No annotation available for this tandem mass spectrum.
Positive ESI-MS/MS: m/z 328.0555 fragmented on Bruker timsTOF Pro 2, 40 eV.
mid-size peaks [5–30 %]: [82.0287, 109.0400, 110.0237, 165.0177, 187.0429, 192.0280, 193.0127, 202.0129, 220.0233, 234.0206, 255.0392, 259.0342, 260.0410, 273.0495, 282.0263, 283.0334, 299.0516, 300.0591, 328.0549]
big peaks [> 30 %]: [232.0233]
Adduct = [M+H]+
Formula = C16H10FN3O2S
Smiles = O=c1[nH]c(Cc2ccon2)nc2scc(-c3ccc(F)cc3)c12
